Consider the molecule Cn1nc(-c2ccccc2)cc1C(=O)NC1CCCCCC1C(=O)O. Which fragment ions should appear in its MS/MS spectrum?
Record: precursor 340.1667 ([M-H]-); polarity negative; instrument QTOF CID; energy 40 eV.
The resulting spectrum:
M/Z,Rel. Int.,assignment
111.0814,283,C7H11O-
136.0782,36,C8H10NO-
138.0927,393,C8H12NO-
139.0761,219,C8H11O2-
157.0769,1000,C10H9N2-
182.0819,421,C9H12NO3-
200.0828,826,C11H10N3O-
340.1643,722,C19H22N3O3-
